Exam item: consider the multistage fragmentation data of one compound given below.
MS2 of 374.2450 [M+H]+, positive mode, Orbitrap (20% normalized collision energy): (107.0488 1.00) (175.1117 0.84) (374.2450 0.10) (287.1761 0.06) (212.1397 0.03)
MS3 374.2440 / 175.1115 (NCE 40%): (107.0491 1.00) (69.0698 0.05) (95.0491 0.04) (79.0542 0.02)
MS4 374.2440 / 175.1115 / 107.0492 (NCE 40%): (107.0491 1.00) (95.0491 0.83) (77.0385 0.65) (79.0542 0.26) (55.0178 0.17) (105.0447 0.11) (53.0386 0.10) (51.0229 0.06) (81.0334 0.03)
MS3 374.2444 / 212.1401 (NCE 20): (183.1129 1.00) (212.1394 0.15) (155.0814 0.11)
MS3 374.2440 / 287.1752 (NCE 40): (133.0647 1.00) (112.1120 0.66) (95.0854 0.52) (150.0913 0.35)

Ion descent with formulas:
C21H32N3O3+, minus C9H17N3O2 gives C12H15O+, minus C5H8 gives C7H7O+
C21H32N3O3+, minus C11H14O gives C10H18N3O2+
C21H32N3O3+, minus C4H9NO gives C17H23N2O2+
Elemental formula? C21H31N3O3. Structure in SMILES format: O=C(NCc1ccc(OC2CCCC2)cc1)N1CCC(N2CCOCC2)C1.
